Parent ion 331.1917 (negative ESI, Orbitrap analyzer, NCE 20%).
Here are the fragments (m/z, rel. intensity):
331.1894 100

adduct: [M-H]-
neutral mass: 332.1988
candidate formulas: C20H28O4 (+0.7 ppm), C13H28N6O2S (-1.4 ppm), C11H22F2N10 (-2.2 ppm), C21H29FS (+4.7 ppm); 12 CHNOPSFCl formulas within 5 ppm
formula: C20H28O4
